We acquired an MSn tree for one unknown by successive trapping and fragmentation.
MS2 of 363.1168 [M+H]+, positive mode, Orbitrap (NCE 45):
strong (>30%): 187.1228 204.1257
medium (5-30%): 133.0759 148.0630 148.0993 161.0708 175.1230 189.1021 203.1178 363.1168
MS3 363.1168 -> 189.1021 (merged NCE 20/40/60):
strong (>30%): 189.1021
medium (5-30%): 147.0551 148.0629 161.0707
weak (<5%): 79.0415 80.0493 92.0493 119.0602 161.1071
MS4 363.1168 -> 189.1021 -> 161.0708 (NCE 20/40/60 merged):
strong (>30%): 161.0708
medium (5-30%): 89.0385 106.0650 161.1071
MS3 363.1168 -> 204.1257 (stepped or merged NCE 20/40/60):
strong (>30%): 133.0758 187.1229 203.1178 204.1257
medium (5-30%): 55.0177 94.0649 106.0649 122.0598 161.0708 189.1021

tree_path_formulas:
C18H20FN2O3S+ -(C7H7FO2S)-> C11H13N2O+ -(C2H4)-> C9H9N2O+
C18H20FN2O3S+ -(C6H4FO2S)-> C12H16N2O+
Formula: C18H19FN2O3S
Smiles: Cc1ccc(NS(=O)(=O)c2ccc(F)cc2)cc1N1CCCCC1=O
